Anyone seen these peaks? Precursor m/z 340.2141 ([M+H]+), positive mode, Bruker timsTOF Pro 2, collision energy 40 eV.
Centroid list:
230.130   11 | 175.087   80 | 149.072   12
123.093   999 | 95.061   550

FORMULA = C19H25N5O
SMILES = CCn1cc(CCN2CCN(c3nc4cc(C)ccc4o3)CC2)cn1
